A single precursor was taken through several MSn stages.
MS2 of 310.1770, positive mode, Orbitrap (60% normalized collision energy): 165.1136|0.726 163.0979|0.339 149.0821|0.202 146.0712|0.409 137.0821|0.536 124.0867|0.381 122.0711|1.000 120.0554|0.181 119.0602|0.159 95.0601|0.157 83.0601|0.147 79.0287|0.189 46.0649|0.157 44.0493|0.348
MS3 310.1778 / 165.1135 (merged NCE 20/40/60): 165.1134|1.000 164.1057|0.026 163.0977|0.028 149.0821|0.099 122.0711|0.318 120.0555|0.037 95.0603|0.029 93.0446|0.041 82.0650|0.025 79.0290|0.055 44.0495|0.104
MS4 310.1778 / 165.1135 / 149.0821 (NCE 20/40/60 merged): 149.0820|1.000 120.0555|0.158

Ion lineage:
C16H20N7+, minus C8H7N3 gives C8H13N4+, minus CH4 gives C7H9N4+
Q: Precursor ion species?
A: [M+H]+
Q: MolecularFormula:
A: C16H19N7
Q: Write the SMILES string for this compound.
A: CN(C)c1ccc(N2CCN(c3cnccc3C#N)CC2)nn1
